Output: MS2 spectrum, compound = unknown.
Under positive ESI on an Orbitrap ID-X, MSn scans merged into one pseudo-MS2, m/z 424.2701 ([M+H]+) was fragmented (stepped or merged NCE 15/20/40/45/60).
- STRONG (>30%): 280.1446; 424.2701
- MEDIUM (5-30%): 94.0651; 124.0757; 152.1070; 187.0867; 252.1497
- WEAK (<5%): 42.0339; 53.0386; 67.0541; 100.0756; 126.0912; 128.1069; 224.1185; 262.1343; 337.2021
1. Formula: C24H33N5O2
2. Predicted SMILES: Cc1ccc(-c2ccc(N3CCCC(C(=O)NCCCN4CCOCC4)C3)nn2)cc1
3. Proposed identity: 1-[6-(4-METHYLPHENYL)PYRIDAZIN-3-YL]-N-[3-(MORPHOLIN-4-YL)PROPYL]PIPERIDINE-3-CARBOXAMIDE
